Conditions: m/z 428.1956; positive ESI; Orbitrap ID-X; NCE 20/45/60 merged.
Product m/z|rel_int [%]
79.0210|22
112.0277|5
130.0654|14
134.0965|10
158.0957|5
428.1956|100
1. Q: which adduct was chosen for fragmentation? [M+Na]+
2. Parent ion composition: C21H28FN3NaO4+
3. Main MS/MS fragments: 134.0965 C9H12N+, 130.0654 C9H8N+
4. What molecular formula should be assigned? C21H28FN3O4
5. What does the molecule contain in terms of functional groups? amide; imide; alcohol; urea; benzene ring; aryl fluoride
6. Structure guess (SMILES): CC1CC(C)CC2(C1)NC(=O)N(CC(=O)NC(C)C(O)c1ccc(F)cc1)C2=O
